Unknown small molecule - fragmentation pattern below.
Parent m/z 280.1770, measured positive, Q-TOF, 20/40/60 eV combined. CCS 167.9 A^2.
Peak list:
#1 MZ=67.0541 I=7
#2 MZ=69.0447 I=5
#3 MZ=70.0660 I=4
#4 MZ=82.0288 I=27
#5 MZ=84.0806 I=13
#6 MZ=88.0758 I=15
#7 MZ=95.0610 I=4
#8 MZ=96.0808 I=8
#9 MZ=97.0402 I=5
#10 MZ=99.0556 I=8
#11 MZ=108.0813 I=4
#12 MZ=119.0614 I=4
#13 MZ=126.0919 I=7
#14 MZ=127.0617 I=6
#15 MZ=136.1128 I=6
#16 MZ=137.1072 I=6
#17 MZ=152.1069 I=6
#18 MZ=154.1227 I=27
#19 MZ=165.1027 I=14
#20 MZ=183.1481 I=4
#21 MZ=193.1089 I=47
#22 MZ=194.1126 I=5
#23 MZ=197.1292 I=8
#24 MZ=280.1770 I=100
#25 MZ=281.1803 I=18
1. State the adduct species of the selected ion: [M+H]+
2. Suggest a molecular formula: C13H21N5O2
3. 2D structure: Cn1nncc1C(=O)NC1CCCC1N1CCC(O)C1
